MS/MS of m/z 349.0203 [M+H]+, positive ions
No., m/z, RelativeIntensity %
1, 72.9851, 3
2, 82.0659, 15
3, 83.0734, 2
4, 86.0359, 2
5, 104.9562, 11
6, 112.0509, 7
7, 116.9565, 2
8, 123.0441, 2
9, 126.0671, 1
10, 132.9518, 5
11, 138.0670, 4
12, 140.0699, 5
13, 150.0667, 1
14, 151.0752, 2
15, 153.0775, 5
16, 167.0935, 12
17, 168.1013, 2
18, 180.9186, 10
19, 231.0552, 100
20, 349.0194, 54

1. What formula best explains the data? C11H13ClN4O3S2
2. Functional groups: sulfonamide, piperidine, thiophene, aryl chloride
3. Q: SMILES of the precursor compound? O=c1nc(C2CCN(S(=O)(=O)c3ccc(Cl)s3)CC2)[nH][nH]1
4. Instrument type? Bruker timsTOF Pro 2
5. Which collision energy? 20/40/60 eV combined
6. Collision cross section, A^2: 174.5
